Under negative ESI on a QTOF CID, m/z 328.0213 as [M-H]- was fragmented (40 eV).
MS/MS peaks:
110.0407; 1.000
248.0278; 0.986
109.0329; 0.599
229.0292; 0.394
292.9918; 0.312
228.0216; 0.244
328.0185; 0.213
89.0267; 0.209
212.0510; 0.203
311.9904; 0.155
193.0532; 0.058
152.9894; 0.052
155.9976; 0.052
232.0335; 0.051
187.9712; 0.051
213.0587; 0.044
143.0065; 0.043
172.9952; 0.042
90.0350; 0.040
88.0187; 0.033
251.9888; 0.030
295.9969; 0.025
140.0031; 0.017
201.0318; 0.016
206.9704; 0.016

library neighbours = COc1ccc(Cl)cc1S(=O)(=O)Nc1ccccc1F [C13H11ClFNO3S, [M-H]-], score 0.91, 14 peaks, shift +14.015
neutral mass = 329.0289
formula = C14H13ClFNO3S
fragments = 311.9904 C13H8ClFNO3S-; 292.9918 C13H8ClNO3S-; 172.9952 C6H4FNO2S-; 110.0407 C6H5FN-; 89.0267 C6H3N-
groups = methoxy, aniline nitrogen, sulfonamide, benzene ring, aryl fluoride, aryl chloride
smiles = COc1cc(C)c(Cl)cc1S(=O)(=O)Nc1ccccc1F
